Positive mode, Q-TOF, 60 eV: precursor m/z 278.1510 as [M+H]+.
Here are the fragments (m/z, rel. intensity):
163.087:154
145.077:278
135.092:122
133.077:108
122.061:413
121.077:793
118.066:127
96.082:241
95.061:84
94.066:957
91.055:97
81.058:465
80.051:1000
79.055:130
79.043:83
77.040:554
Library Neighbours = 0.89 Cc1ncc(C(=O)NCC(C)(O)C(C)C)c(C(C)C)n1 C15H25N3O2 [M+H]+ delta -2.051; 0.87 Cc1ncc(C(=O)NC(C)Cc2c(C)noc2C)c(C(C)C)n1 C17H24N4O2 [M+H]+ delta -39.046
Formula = C14H19N3O3
Fragments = 163.087 C9H11N2O+, 145.077 C9H9N2+, 121.077 C7H9N2+, 81.058 C5H7N+, 80.051 C5H6N+
Name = (1s,3s)-3-[2-methyl-4-(propan-2-yl)pyrimidine-5-amido]cyclobutane-1-carboxylic acid
Smiles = Cc1ncc(C(=O)NC2CC(C(=O)O)C2)c(C(C)C)n1
